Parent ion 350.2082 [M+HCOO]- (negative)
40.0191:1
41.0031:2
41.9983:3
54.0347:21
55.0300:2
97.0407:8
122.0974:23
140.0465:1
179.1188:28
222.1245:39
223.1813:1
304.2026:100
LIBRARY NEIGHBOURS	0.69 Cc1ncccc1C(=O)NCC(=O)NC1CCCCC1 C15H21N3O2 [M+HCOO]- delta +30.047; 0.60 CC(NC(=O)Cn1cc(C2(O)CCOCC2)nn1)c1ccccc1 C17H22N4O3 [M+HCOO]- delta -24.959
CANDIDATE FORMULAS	C17H27N3O2 (-1.1 ppm), C12H28ClN7 (+1.7 ppm), C10H27N9S (-3.3 ppm), C10H24FN9O (+4.0 ppm); 5 CHNOPSFCl formulas within 5 ppm
FORMULA	C17H27N3O2
FRAGMENTS	304.2026 C17H26N3O2-; 222.1245 C11H16N3O2-; 179.1188 C10H15N2O-
DIAGNOSTIC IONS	41.9983 = cyanate
RDBE	6
SMILES	CNc1cc(=O)n(C2CCCCC2)c(=O)n1C1CCCCC1
INSTRUMENT	Orbitrap ID-X, MSn scans merged into one pseudo-MS2
COLLISION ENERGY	NCE 20/30/40/60 merged
